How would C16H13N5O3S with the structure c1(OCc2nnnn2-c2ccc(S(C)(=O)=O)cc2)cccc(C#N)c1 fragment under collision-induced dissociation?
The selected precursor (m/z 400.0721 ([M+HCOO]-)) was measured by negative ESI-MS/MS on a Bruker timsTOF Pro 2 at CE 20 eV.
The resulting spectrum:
118.0303|1000; 195.0231|135; 207.0233|181; 311.0491|226; 354.0657|155
Ion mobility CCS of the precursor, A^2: 183.8
